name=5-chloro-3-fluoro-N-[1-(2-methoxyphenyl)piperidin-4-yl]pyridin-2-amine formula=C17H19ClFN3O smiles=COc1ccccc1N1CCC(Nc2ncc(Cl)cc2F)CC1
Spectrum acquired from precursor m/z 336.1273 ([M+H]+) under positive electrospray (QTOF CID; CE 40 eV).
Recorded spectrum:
106.0655 2
120.0446 14
121.0526 34
130.0655 10
131.0724 6
133.0524 12
134.0601 21
135.0680 14
136.0760 96
146.0607 4
147.0679 10
148.0759 13
159.1046 4
160.0760 8
162.0917 59
174.0919 31
175.0988 18
185.0278 3
188.1077 3
190.1229 100
